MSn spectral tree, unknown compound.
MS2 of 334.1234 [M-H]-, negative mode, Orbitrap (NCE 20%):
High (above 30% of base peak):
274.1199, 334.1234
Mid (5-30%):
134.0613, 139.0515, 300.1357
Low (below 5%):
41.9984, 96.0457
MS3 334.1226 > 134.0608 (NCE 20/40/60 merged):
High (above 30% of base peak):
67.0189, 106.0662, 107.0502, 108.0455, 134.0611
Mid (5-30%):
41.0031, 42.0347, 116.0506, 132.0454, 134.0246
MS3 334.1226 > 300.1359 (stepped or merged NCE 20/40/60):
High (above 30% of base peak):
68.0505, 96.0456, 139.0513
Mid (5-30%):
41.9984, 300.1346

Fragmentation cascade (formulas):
C16H20N3O3S- -(C8H12N2O2S)-> C8H8NO-
C16H20N3O3S- -(H2S)-> C16H18N3O3-
Formula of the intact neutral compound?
C16H21N3O3S
Top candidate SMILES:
Cc1noc(C)c1C(=O)NCC(c1ccoc1)N1CCSCC1
